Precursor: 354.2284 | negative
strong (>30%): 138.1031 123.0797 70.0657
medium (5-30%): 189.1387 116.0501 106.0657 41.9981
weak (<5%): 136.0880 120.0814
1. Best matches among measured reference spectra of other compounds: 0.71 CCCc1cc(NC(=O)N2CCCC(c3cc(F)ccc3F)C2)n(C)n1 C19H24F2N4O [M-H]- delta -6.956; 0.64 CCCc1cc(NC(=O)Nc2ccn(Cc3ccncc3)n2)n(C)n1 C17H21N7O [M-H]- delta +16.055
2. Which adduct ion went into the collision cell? [M-H]-
3. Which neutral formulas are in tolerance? C17H35F2NO2S (+0.1 ppm), C12H33N7O3S (-2.5 ppm), C20H29N5O (-4.3 ppm); 11 CHNOPSFCl formulas within 5 ppm
4. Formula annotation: C20H29N5O
5. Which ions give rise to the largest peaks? 138.1031 C7H12N3-, 123.0797 C6H9N3-, 116.0501 C8H6N-, 106.0657 C7H8N-, 70.0657 C4H8N-
6. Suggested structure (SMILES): CCCc1cc(NC(=O)N2Cc3ccccc3N(C)CC2CC)n(C)n1
7. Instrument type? Orbitrap ID-X
8. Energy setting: 60% (normalized)
